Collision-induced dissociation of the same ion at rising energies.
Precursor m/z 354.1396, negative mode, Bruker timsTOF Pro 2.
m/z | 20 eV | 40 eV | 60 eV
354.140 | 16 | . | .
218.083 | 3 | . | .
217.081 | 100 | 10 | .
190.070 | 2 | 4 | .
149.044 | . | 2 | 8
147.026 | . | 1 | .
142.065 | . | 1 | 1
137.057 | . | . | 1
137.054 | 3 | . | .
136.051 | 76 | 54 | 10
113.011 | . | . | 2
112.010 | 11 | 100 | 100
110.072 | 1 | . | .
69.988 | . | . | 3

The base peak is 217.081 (C12H13N2S-) when the collision energy is low and 112.010 (C4H4N2S-) when it is high.
Q: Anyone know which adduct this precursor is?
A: [M-H]-
Q: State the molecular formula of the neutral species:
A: C18H21N5OS
Q: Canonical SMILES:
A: Cc1ccc(Cc2sc(NC(=O)Nc3c(C)n[nH]c3C)nc2C)cc1
